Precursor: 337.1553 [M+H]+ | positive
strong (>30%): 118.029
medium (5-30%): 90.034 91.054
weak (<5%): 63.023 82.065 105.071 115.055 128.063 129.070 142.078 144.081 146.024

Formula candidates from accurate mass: C20H20N2O3 (+1.9 ppm), C9H22F2N4O7 (+7.0 ppm), C15H18F2N6O (-8.9 ppm); 52 CHNOPSFCl formulas within 10 ppm. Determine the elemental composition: C20H20N2O3. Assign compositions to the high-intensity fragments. 118.029 C7H4NO+, 91.054 C7H7+, 90.034 C6H4N+. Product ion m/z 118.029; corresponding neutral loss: C13H17NO2. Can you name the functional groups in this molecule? amide; alcohol; benzene ring; pyridine; piperidine; furan. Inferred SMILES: O=C(c1nccc2occc12)N1CCCC(CO)(c2ccccc2)C1. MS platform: Bruker timsTOF Pro 2. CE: 60 eV. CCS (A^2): 175.7.
